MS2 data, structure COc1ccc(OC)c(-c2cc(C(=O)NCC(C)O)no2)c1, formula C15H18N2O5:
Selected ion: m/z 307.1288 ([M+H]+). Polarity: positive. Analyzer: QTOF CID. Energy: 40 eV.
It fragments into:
moz=232.061 | intensity=28.8 | ion=C12H10NO4+
moz=231.077 | intensity=7.6 | ion=C12H11N2O3+
moz=176.071 | intensity=14.4 | ion=C10H10NO2+
moz=165.055 | intensity=64.5
moz=163.063 | intensity=8.7 | ion=C9H9NO2+
moz=162.055 | intensity=10.7 | ion=C9H8NO2+
moz=161.048 | intensity=13.8 | ion=C9H7NO2+
moz=148.075 | intensity=7.4 | ion=C9H10NO+
moz=148.053 | intensity=24.7
moz=146.060 | intensity=43.1 | ion=C9H8NO+
moz=136.052 | intensity=100.0 | ion=C8H8O2+
moz=133.052 | intensity=18.9
moz=121.065 | intensity=23.6 | ion=C8H9O+
moz=117.057 | intensity=13.9
moz=116.050 | intensity=18.0
moz=109.066 | intensity=6.9 | ion=C7H9O+
moz=108.057 | intensity=51.2 | ion=C7H8O+
moz=105.058 | intensity=7.3
moz=91.055 | intensity=27.4 | ion=C7H7+
moz=77.039 | intensity=10.4 | ion=C6H5+
CCS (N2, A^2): 175.5
